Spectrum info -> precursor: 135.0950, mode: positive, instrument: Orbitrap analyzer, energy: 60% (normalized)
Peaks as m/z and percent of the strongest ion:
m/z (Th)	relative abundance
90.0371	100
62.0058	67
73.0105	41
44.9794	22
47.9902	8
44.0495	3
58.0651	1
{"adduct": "[M+H]+", "neutral_mass": "134.0878", "fragments": "90.0371 C3H8NS+, 73.0105 C3H5S+, 44.9794 CHS+", "formula": "C5H14N2S", "smiles": "NCCCNCCS"}
